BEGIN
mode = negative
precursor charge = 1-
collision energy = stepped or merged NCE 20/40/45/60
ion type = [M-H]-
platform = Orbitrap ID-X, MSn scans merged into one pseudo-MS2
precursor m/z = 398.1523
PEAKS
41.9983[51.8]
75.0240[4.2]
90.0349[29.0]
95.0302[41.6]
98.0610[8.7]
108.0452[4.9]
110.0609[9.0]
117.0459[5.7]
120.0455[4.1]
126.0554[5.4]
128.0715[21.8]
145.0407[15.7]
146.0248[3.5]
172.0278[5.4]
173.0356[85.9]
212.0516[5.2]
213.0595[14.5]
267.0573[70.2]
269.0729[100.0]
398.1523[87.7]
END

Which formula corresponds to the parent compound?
C21H22FN3O4
Proposed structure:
O1CCC(CNC(=O)c2cccc(NC(=O)c3ccc(F)cc3)c2)(C(N)=O)CC1
